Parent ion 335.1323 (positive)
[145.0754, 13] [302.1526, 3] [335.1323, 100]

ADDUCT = [M+H]+
FORMULA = C19H18N4S
FRAGMENTS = 145.0754 C9H9N2+
SMILES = c1(C)ccc2nc(CSc3nc4c(cc3C#N)CCCC4)[nH]c2c1
INSTRUMENT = Orbitrap ID-X
COLLISION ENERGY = NCE 20%
